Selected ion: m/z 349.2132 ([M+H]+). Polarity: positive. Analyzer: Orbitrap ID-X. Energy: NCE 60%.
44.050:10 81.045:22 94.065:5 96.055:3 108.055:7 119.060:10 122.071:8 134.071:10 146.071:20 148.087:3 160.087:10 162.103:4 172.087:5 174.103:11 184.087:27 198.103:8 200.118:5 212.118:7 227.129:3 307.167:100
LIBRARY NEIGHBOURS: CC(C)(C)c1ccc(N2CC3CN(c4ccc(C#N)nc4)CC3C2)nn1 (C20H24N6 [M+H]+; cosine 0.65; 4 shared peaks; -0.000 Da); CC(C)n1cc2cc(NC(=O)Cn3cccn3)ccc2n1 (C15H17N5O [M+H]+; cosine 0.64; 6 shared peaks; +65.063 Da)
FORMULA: C20H24N6
NEUTRAL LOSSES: C3H6 (propene) to 307.167
GROUPS: benzene ring; pyrrolidine; imidazole; pyrimidine
SMILES: CC(C)n1c(N2CC3CN(c4ccncn4)CC3C2)nc2ccccc21
